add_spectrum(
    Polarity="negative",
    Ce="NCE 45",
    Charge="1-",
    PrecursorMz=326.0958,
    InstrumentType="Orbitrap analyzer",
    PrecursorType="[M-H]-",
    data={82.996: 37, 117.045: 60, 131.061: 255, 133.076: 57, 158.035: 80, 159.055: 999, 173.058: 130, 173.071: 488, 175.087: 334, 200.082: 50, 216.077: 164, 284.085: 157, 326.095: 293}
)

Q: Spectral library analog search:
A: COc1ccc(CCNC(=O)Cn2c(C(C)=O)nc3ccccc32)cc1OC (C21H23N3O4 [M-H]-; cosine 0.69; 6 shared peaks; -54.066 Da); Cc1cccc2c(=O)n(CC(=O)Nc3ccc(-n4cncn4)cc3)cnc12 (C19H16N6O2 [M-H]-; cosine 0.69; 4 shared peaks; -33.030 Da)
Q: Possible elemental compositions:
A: C9H16ClF2N7O2 (+2.7 ppm), C17H17N3O2S (-3.3 ppm), C17H14F5N (-4.8 ppm); 30 CHNOPSFCl formulas within 5 ppm
Q: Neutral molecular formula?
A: C17H17N3O2S
Q: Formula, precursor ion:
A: C17H16N3O2S-
Q: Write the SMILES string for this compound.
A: CC(=O)Nc1ccc(C2=NN(C(C)=O)C(c3cccs3)C2)cc1
